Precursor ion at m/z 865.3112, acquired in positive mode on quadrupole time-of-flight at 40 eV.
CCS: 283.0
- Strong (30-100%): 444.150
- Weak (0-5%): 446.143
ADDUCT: [2M+Na]+
FORMULA: C19H27N5O2S2
FRAGMENTS: 444.150 C19H27N5NaO2S2+
RDBE: 9
